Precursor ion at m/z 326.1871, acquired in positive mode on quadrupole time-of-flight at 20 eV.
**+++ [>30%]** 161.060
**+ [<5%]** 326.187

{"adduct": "[M+H]+", "neutral_mass": "325.1790", "candidate_formulas": "C13H29Cl2N5 (-0.5 ppm), C19H23N3O2 (+2.4 ppm), C9H21F2N9O2 (+3.7 ppm), C11H28ClN7S (-5.3 ppm), C14H23F4N3O (+6.5 ppm); 28 CHNOPSFCl formulas within 10 ppm", "formula": "C19H23N3O2", "fragments": "161.060 C10H9O2+", "rdbe": "10", "groups": "methoxy; tertiary amine; benzene ring; pyrrolidine; furan; pyrazole", "smiles": "COc1ccc2oc(CN3CCC(Cc4cnn(C)c4)C3)cc2c1"}
